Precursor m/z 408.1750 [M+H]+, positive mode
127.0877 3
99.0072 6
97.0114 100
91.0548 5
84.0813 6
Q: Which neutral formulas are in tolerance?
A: C23H25N3O2S (+2.4 ppm), C14H28F3N3O5S (-6.0 ppm), C16H30N3O5PS (+8.2 ppm), C15H30ClF3N3O2P (-9.6 ppm), C12H31Cl2N7O2S (+9.9 ppm); 131 CHNOPSFCl formulas within 10 ppm
Q: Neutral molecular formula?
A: C23H25N3O2S
Q: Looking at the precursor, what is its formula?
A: C23H26N3O2S+
Q: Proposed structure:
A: O=C(NC1CCCN(C(=O)Cc2ccccc2)C1)c1cccn1Cc1cccs1
Q: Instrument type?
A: Bruker timsTOF Pro 2
Q: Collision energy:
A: 60 eV
Q: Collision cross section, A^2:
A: 189.2
